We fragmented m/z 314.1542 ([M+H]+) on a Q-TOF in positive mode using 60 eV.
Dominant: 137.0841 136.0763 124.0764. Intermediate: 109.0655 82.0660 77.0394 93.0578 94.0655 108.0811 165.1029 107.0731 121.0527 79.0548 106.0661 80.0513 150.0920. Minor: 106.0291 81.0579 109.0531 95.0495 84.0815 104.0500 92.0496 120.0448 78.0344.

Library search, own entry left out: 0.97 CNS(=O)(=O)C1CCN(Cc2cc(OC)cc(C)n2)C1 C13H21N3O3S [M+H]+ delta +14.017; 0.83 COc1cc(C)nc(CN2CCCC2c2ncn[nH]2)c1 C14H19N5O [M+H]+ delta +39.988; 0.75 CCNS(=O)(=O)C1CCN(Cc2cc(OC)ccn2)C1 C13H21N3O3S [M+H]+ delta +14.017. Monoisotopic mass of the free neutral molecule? 313.1460. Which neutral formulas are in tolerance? C14H23N3O3S (+2.9 ppm), C15H16FN7 (+5.8 ppm), C8H24N7O2PS (+6.2 ppm), C11H21F2N3O5 (+6.4 ppm), C15H24NO4P (+8.4 ppm); 32 CHNOPSFCl formulas within 10 ppm. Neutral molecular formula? C14H23N3O3S. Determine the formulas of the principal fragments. 137.0841 C8H11NO+; 136.0763 C8H10NO+; 124.0764 C7H10NO+; 108.0811 C7H10N+; 94.0655 C6H8N+; 93.0578 C6H7N+; 82.0660 C5H8N+; 77.0394 C6H5+. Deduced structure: O(C)c1cc(C)nc(CN2CCC(S(=O)(=O)NCC)C2)c1.
